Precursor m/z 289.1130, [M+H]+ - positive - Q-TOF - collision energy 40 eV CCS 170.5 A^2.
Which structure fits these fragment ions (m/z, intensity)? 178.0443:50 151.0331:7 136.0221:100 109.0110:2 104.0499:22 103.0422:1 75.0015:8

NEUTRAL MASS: 288.1045
PRECURSOR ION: C14H17N4OS+
FRAGMENTS: 178.0443 C8H8N3S+
FORMULA: C14H16N4OS
RDBE: 9
GROUPS: urea, benzene ring
SMILES: CC(NC(=O)Nc1nc(-c2ccccc2)ns1)C1CC1
